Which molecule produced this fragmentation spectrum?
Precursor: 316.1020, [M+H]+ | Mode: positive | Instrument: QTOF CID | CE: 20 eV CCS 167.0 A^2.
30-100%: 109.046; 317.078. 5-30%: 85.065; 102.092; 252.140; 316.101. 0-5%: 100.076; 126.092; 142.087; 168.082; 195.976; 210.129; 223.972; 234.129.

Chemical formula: C14H18FNO4S
Structure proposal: O=C(CS(=O)(=O)Cc1ccc(F)cc1)NCC1CCCO1
